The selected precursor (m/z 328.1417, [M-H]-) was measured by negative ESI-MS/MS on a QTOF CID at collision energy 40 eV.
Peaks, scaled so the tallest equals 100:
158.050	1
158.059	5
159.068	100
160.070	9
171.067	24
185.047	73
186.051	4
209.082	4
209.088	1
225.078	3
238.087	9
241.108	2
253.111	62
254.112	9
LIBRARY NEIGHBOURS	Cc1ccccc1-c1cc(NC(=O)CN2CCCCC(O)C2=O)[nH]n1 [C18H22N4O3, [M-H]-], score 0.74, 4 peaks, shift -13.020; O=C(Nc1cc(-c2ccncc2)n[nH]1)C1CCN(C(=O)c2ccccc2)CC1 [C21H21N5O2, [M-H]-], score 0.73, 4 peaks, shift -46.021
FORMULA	C16H19N5O3
PRECURSOR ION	C16H18N5O3-
RDBE	10
SMILES	COC(=O)N1CCCC(C(=O)Nc2cc(-c3ccncc3)n[nH]2)C1
